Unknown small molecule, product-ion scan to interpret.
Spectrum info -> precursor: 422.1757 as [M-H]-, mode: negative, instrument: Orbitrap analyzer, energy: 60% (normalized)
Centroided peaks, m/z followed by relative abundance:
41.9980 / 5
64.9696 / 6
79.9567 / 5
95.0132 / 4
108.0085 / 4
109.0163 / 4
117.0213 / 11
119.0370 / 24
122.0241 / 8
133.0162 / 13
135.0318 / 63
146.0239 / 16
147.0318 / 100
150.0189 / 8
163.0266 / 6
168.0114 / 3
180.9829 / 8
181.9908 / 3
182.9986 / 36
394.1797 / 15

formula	C20H29N3O5S
name	1-[(3-oxo-3,4-dihydro-2H-1,4-benzoxazin-6-yl)sulfonyl]-N,N-dipropylpiperidine-4-carboxamide
smiles	CCCN(CCC)C(=O)C1CCN(S(=O)(=O)c2ccc3c(c2)NC(=O)CO3)CC1
